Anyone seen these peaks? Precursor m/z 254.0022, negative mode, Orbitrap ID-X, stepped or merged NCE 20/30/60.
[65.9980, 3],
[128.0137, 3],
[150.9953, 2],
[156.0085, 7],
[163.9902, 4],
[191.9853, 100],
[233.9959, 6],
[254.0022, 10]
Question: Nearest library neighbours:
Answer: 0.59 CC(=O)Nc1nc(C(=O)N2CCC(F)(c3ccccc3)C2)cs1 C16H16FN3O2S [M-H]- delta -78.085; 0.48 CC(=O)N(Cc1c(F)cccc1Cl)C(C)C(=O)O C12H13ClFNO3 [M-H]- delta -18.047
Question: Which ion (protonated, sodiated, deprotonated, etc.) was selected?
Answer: [M-H]-
Question: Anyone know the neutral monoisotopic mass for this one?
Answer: 255.0098
Question: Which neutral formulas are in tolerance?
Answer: C9H3F2N3O4 (+1.2 ppm), C11H7ClFNO3 (-1.5 ppm), C6H8Cl2FN5O (+1.9 ppm), C14H6ClNO2 (+3.0 ppm); 14 CHNOPSFCl formulas within 5 ppm
Question: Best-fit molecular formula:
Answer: C11H7ClFNO3
Question: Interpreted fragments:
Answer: 233.9959 C11H5ClNO3-; 191.9853 C9H3ClNO2-
Question: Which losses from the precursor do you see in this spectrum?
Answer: FH (hydrogen fluoride) to 233.9959
Question: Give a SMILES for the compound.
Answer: Cc1onc(-c2c(F)cccc2Cl)c1C(=O)O
